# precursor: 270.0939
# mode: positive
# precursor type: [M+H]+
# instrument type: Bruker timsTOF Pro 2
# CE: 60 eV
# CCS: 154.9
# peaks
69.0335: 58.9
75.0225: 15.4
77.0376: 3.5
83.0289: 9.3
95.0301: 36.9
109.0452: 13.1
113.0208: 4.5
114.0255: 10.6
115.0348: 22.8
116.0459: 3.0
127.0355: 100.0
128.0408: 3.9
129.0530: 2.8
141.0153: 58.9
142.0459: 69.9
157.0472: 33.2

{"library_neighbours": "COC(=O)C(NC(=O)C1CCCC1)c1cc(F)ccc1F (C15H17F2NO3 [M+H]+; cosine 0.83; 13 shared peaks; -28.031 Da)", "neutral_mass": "269.0863", "formula": "C13H13F2NO3", "fragments": "142.0459 C7H6F2N+, 127.0355 C7H5F2+, 69.0335 C4H5O+", "smiles": "COC(=O)C(NC(=O)C1CC1)c1cc(F)ccc1F"}
